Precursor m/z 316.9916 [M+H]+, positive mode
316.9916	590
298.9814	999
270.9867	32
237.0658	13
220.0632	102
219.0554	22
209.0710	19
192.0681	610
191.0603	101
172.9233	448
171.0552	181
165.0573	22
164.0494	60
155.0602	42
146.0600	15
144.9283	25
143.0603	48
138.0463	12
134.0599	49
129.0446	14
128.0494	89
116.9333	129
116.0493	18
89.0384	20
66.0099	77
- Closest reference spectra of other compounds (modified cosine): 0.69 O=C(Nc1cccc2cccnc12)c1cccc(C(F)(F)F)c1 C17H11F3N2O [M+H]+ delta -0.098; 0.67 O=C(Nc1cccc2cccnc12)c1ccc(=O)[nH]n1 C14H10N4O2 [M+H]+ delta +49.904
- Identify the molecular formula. C14H9BrN2O2
- Best-matching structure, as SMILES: O=C(Nc1cccc2cccnc12)c1ccc(Br)o1
- Instrument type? Orbitrap ID-X, MSn scans merged into one pseudo-MS2
- Energy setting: NCE 20/30/40/60 merged
